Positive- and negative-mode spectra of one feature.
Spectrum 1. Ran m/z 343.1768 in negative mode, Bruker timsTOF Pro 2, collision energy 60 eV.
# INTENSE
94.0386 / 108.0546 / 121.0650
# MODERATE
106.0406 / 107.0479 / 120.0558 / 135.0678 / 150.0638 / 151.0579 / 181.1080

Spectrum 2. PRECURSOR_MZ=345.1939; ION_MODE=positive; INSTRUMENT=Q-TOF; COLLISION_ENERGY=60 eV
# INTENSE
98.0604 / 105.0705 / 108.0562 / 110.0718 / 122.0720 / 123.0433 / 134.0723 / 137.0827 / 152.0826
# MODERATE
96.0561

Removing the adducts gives 344.1841 from 343.1768 as [M-H]-, 344.1866 from 345.1939 as [M+H]+.
FORMULA	C18H24N4O3
FRAGMENTS	from the [M-H]- precursor, 181.1080 C8H13N4O-; 135.0678 C6H7N4-; 121.0650 C8H9O-; 120.0558 C6H6N3-; 108.0546 C5H6N3-
SMILES	Cc1cccc(C)c1OCC(=O)N(C)CC1OCCC1c1ncn[nH]1
NAME	2-(2,6-dimethylphenoxy)-N-methyl-N-{[(2S,3S)-3-(1H-1,2,4-triazol-5-yl)oxolan-2-yl]methyl}acetamide
